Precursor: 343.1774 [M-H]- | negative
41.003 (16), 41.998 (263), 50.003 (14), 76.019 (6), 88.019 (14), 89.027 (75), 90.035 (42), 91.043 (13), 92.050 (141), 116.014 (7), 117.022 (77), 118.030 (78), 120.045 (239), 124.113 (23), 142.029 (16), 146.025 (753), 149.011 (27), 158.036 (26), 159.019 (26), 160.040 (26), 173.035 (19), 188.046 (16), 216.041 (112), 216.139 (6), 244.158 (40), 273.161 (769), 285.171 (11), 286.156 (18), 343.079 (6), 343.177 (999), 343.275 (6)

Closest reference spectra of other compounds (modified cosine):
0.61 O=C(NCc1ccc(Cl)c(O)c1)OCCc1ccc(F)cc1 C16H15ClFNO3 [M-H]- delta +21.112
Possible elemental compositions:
C18H24N4O3 (-0.5 ppm), C10H28N6O5S (+1.4 ppm), C11H30ClN6O2P (-2.8 ppm), C15H30F2O4S (+4.0 ppm); 22 CHNOPSFCl formulas within 5 ppm
Formula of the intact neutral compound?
C18H24N4O3
Fragment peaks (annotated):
273.161 C16H21N2O2-; 146.025 C8H4NO2-; 41.998 CNO-
Which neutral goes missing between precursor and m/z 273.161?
C2H2N2O
Diagnostic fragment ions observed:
41.998 = cyanate
Identify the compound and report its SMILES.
CC1CCN(C(=O)Nc2ccc(C3=NNC(=O)CO3)cc2)CC1(C)C
MS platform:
Orbitrap ID-X, MSn scans merged into one pseudo-MS2
Which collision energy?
NCE 20/40/45/60 merged
